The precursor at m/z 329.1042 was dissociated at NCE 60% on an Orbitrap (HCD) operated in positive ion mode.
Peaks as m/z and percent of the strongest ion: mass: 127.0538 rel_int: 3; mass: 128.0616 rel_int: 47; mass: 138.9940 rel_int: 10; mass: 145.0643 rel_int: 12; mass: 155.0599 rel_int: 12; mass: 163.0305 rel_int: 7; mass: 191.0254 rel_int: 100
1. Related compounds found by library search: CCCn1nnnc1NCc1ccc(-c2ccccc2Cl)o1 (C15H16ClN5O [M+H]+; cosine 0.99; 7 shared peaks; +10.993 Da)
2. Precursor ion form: [M+H]+
3. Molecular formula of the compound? C18H17ClN2O2
4. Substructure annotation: secondary amine, benzene ring, pyridine, furan, aryl chloride
5. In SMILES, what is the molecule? Clc1ccc(-c2ccc(CNCCOc3ccccn3)o2)cc1
